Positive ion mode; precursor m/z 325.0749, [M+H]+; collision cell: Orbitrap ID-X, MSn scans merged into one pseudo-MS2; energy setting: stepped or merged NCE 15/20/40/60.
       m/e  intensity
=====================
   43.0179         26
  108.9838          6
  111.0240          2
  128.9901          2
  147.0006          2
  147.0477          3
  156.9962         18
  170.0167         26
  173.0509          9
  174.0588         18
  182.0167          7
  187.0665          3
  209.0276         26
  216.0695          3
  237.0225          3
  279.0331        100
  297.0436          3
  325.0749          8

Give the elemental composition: C15H14ClFN2O3. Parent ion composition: C15H15ClFN2O3+. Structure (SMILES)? CCOC(=O)c1nn(-c2ccc(F)cc2Cl)c(C)c1C(C)=O.
